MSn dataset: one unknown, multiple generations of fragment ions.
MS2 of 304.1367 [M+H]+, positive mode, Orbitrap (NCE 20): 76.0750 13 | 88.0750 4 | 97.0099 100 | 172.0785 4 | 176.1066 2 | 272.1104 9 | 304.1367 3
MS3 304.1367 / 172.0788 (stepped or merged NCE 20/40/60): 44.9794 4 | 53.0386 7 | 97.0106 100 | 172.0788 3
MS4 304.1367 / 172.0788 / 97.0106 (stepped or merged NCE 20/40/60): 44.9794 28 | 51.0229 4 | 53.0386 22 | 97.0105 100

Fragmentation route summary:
C17H22NO2S+, minus C9H8O gives C8H14NOS+, minus C3H9NO gives C5H5S+
Write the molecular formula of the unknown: C17H21NO2S. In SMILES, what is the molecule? COCCN(Cc1ccsc1)C(=O)CCc1ccccc1.
